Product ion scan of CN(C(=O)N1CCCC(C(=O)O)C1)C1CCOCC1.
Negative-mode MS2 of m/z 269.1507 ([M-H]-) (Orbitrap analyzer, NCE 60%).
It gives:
INTENSE (above 30% of base peak): 41.998 [CNO-], 56.050 [C3H6N-], 73.041 [C2H5N2O-], 84.082 [C5H10N-]
FAINT (below 5%): 80.051 [C5H6N-], 82.066 [C5H8N-]
